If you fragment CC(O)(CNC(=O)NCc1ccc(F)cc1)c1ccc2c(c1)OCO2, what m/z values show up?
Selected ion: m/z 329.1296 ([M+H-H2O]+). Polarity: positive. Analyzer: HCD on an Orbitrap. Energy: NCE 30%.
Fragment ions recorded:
-----
178.086,100 "C10H12NO2+"
109.045,19 "C7H6F+"
131.049,6 "C9H7O+"
148.076,3 "C9H10NO+"
-----
